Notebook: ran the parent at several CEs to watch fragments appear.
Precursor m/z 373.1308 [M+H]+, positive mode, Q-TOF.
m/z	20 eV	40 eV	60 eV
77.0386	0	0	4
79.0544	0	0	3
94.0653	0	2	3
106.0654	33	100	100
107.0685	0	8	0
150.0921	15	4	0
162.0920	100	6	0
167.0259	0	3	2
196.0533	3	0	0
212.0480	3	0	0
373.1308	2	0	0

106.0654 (C7H8N+) becomes the base peak at high energy, while 162.0920 (C10H12NO+) holds that role at low energy.
Molecular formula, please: C20H21ClN2O3. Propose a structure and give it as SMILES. CCNC(=O)c1ccc(CNC(=O)Cc2cc(Cl)cc3c2OCC3)cc1. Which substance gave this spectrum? 4-{[2-(5-chloro-2,3-dihydro-1-benzofuran-7-yl)acetamido]methyl}-N-ethylbenzamide.
